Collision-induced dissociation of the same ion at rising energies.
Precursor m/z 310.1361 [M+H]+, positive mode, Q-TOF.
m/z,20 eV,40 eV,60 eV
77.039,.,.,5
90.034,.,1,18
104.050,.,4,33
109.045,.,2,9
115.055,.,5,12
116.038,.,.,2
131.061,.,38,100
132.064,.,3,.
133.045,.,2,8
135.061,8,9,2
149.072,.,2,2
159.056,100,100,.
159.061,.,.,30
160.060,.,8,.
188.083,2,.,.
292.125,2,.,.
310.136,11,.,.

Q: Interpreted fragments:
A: 159.056 C9H7N2O+; 115.055 C9H7+
Q: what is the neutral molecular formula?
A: C18H16FN3O
Q: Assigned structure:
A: Cc1nc2c(C(=O)NC3CC3c3ccc(F)cc3)cccc2[nH]1
